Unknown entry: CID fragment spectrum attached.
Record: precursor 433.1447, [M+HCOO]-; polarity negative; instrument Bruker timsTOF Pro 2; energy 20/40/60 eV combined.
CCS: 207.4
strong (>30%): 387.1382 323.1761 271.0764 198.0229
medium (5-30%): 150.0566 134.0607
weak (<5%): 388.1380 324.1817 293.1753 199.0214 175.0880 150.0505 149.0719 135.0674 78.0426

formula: C20H24N2O4S
name: 4-[(2,3-dihydro-1H-inden-1-yl)(3-hydroxypropyl)sulfamoyl]-N-methylbenzamide
smiles: CNC(=O)c1ccc(S(=O)(=O)N(CCCO)C2CCc3ccccc32)cc1
